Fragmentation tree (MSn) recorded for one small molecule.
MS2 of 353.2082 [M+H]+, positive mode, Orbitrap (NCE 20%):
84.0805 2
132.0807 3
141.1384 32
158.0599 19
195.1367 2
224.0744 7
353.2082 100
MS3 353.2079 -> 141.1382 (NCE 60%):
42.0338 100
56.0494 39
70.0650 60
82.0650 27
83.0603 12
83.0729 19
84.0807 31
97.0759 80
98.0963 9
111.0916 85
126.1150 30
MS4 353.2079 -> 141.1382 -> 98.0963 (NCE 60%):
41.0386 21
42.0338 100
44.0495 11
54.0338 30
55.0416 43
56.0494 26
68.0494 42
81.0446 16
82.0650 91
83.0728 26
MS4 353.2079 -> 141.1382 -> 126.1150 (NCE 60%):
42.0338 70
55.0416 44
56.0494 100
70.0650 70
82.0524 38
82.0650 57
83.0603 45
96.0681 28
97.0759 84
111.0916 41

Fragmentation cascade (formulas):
C19H25N6O+ -(C11H8N4O)-> C8H17N2+ -(C2H5N)-> C6H12N+
C19H25N6O+ -(C11H8N4O)-> C8H17N2+ -(CH3)-> C7H14N2+
- Which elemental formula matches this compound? C19H24N6O
- Give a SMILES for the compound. CCN1CCN(Cc2nc3c(cnn3-c3ccccc3)c(=O)[nH]2)CC1C
